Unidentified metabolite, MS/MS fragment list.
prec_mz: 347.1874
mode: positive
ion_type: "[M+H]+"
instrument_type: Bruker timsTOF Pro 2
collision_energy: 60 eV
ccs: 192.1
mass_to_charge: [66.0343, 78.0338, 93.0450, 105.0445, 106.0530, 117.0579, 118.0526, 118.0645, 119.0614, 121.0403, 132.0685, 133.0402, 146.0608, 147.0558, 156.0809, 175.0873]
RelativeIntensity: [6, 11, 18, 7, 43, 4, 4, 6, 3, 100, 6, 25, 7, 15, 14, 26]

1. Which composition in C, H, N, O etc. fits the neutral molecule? C21H22N4O
2. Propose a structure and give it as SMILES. O=C(NCCc1cccc2cccnc12)c1ccc(NCC2CC2)nc1
